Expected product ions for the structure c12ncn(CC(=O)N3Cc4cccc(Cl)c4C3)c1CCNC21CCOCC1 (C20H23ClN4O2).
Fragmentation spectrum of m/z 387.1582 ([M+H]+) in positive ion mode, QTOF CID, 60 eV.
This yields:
117.0583:69[C8H7N+] 120.0815:11[C8H10N+] 132.0719:15 133.0768:19[C8H9N2+] 134.0830:11[C8H10N2+] 135.0922:11[C8H11N2+] 139.0317:40[C8H8Cl+] 147.0924:35[C9H11N2+] 152.0270:100[C8H7ClN+] 154.0427:15[C8H9ClN+] 165.0347:20 166.0433:76[C9H9ClN+] 175.0875:29 180.0217:11[C9H7ClNO+] 194.0374:40[C10H9ClNO+] 328.1226:77[C18H19ClN3O+]
Ion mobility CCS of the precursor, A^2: 196.7
